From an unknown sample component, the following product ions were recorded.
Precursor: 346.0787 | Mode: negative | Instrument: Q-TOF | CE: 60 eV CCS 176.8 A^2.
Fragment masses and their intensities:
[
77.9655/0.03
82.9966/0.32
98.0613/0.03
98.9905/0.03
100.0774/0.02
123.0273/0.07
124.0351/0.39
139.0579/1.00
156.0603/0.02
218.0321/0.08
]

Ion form [M-H]-; neutral M computed as 346.0787 + 1.0073 = 347.0860.
86 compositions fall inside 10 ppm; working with C14H21NO5S2 (-0.4 ppm; RDBE 5).
Formulas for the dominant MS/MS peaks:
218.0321 C8H12NO2S2-, loss of C6H8O3
139.0579 C8H11S-, loss of C6H9NO5S
124.0351 C7H8S-, loss of C7H12NO5S
123.0273 C7H7S-, loss of C7H13NO5S
82.9966 C4H3S-, loss of C10H17NO5S
Portions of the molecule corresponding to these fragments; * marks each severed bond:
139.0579 *c1cc(*)c(C(C)(C)C)s1
The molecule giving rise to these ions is CC(C)(C)c1sc(C(=O)O)cc1S(=O)(=O)N1CCCC1CO (C14H21NO5S2).
